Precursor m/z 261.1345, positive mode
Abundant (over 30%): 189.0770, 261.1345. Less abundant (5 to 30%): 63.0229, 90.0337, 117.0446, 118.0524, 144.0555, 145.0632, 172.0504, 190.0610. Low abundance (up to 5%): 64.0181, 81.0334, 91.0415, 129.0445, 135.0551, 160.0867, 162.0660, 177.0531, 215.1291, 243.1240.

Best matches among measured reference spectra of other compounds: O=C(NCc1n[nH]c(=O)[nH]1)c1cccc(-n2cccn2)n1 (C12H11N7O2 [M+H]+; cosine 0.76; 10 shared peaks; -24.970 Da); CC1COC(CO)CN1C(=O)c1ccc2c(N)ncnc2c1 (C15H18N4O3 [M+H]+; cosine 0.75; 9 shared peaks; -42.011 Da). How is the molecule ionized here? [M+H]+. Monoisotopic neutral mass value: 260.1273. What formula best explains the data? C13H16N4O2. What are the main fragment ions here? 189.0770 C9H9N4O+, 172.0504 C9H6N3O+, 145.0632 C8H7N3+, 144.0555 C8H6N3+. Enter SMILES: CCC(CO)NC(=O)c1ccc2c(N)ncnc2c1. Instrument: Orbitrap ID-X, MSn scans merged into one pseudo-MS2. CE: NCE 20/40/45/60 merged.
